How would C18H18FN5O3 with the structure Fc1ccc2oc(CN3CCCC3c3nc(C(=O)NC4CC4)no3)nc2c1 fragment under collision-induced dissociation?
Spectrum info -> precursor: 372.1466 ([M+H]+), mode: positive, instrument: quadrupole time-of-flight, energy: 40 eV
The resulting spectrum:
Peak  MZ  INTENSITY  Annotation
1  82.0652  51  C5H8N+
2  150.0354  79  C8H5FNO+
3  219.0934  100  C12H12FN2O+
Collision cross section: 184.4
